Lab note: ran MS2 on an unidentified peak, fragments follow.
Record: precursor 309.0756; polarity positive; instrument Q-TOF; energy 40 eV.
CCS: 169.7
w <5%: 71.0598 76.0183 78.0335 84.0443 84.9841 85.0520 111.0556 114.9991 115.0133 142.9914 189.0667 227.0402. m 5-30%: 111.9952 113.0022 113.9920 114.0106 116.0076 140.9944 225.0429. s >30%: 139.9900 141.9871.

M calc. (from [M+H]+): 309.0756 - 1.0073 = 308.0683 Da
Taking C13H13ClN4O3 from the 75 candidates at 10 ppm (+2.3 ppm error, RDBE 9).
Fragment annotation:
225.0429 C10H10ClN2O2+, loss of C3H4N2O
139.9900 C6H3ClNO+, loss of C7H11N3O2
114.0106 C5H5ClN+, loss of C8H9N3O3
111.9952 C5H3ClN+, loss of C8H11N3O3
Taken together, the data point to 4-(3-chloropyridine-4-carbonyl)-2-(5-methyl-1,2,4-oxadiazol-3-yl)morpholine (C13H13ClN4O3; O1CCN(C(=O)c2ccncc2Cl)CC1c1noc(C)n1).
